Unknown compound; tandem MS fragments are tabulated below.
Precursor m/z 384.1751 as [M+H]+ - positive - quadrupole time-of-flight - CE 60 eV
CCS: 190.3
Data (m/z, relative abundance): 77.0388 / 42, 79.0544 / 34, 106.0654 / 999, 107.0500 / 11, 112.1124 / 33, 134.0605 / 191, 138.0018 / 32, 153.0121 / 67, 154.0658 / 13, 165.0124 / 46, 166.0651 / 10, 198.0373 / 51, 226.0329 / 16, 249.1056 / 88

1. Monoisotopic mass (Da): 383.1667
2. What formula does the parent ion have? C21H26N3O2S+
3. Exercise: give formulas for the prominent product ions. 249.1056 C13H17N2OS+; 198.0373 C12H8NS+; 153.0121 C6H5N2OS+; 134.0605 C8H8NO+; 106.0654 C7H8N+
4. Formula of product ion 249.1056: C13H17N2OS+
5. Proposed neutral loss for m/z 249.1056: C8H9NO
6. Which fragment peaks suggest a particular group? 77.0388 = phenyl
7. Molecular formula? C21H25N3O2S
8. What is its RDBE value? 11
9. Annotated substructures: amide, thioether, benzene ring, pyridine, long alkyl chain
10. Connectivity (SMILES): NC(=O)c1ccc(CSc2ncccc2C(=O)N2CCCCCCC2)cc1
